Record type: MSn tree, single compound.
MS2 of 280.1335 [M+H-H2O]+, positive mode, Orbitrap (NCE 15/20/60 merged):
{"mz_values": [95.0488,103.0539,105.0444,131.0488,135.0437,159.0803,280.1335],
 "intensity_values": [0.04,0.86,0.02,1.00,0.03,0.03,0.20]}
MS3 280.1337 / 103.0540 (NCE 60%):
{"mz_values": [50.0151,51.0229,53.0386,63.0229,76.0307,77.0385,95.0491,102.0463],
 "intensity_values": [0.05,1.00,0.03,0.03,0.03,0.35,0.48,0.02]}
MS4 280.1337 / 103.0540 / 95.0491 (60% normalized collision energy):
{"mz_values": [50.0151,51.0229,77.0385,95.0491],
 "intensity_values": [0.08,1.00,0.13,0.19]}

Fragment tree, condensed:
C18H18NO2+, minus C10H11NO2 gives C8H7+
Formula: C18H19NO3. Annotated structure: COc1ccc(C(O)CNC(=O)C=Cc2ccccc2)cc1. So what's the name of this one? (-)-aegeline.
